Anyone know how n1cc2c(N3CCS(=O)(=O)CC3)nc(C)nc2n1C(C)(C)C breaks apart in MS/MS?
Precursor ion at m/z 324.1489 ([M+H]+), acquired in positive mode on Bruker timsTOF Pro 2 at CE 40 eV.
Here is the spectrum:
[119.017]=2 C4H7O2S+
[133.052]=5 C6H5N4+
[149.075]=15
[162.079]=6 C7H8N5+
[174.078]=6 C8H8N5+
[175.085]=5
[176.094]=14 C8H10N5+
[204.125]=8 C10H14N5+
[268.087]=100 C10H14N5O2S+
CCS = 180.7
